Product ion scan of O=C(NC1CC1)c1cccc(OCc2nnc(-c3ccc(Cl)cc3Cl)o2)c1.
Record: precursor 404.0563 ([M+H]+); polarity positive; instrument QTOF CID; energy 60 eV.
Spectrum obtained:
65.0390 [0.07] C5H5+ | 75.0233 [0.11] C6H3+ | 77.0390 [0.17] C6H5+ | 92.0262 [0.18] | 92.0502 [0.12] C6H6N+ | 93.0339 [0.10] C6H5O+ | 105.0340 [0.08] C7H5O+ | 120.0208 [0.05] | 120.0452 [0.07] C7H6NO+ | 121.0293 [0.13] C7H5O2+ | 136.0084 [0.12] | 144.9616 [0.21] C6H3Cl2+ | 170.9767 [0.09] | 171.9723 [0.05] | 172.9564 [1.00] | 255.0210 [0.07]
Ion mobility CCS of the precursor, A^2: 193.1
